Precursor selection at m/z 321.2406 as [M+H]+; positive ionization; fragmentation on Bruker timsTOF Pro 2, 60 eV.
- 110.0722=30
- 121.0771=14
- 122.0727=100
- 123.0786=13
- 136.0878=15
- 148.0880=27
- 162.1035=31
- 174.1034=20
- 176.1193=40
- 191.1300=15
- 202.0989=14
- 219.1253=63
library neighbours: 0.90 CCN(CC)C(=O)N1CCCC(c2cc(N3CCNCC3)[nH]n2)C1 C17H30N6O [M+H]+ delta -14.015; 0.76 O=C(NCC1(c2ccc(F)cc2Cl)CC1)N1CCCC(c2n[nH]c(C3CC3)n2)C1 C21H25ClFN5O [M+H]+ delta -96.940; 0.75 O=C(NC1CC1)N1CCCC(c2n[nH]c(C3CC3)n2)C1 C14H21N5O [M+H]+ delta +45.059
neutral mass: 320.2325
formula: C16H28N6O
rdbe: 6
smiles: CCN(C)C(=O)N1CCCC(c2cc(N3CCNCC3)[nH]n2)C1
